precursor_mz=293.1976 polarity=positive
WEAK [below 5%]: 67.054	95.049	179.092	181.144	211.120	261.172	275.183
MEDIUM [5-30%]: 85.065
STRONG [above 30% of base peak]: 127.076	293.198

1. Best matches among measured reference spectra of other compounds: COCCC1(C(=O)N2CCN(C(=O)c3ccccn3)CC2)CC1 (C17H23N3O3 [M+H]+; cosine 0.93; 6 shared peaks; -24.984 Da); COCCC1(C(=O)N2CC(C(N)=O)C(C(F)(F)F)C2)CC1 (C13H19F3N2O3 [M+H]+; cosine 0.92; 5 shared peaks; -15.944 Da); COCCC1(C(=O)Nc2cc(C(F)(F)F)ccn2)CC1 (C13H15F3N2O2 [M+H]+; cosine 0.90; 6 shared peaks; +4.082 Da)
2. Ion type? [M+H]+
3. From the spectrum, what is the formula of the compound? C15H24N4O2
4. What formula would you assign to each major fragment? 261.172 C14H21N4O+, 179.092 C8H11N4O+, 127.076 C7H11O2+, 95.049 C6H7O+, 85.065 C5H9O+
5. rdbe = 6
6. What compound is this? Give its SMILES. COCCC1(C(=O)Nc2ncn(C3CCCCC3)n2)CC1
7. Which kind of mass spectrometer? Bruker timsTOF Pro 2
8. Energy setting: 20 eV
9. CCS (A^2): 173.8
